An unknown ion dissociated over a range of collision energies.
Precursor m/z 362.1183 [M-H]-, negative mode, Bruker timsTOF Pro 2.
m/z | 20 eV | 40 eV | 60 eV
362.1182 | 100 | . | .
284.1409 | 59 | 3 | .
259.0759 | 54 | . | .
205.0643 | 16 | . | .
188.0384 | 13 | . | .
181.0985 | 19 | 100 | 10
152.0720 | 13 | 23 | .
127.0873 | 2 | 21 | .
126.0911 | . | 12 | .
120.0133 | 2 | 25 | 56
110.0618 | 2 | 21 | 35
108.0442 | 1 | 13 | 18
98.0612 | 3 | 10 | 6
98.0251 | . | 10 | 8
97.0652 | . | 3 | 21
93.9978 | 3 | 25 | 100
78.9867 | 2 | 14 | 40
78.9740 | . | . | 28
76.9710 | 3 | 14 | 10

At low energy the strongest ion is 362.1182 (C17H20N3O4S-), but at high energy 93.9978 (CH4NO2S-) outgrows it.
FRAGMENTS: 284.1409 C16H18N3O2-; 205.0643 C7H13N2O3S-; 188.0384 C7H10NO3S-; 181.0985 C9H13N2O2-; 127.0873 C6H11N2O-; 126.0911 C7H12NO-; 120.0133 C3H6NO2S-; 110.0618 C6H8NO-
FORMULA: C17H21N3O4S
SMILES: CS(=O)(=O)N1CCCC(C(=O)NCc2cc(-c3ccccc3)no2)C1
